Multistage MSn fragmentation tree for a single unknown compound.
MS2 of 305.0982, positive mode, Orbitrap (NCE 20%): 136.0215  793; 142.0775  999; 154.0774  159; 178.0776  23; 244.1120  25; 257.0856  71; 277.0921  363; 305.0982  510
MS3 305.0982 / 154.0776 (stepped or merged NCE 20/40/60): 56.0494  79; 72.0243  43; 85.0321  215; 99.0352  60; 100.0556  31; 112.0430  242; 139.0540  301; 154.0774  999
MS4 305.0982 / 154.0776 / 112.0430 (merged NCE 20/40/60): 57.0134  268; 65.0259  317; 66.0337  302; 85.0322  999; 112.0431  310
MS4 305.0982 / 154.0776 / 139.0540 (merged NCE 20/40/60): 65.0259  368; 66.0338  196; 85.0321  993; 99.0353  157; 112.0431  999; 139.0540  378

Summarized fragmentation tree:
C13H14FN6S+, minus C6H5N3S gives C7H9FN3+, minus C2H4N gives C5H5FN2+
C13H14FN6S+, minus C6H5N3S gives C7H9FN3+, minus CH3 gives C6H6FN3+
How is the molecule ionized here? [M+H]+
Which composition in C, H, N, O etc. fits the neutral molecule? C13H13FN6S
Any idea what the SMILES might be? s1cccc1-n1cc(CNc2ncnc(CC)c2F)nn1
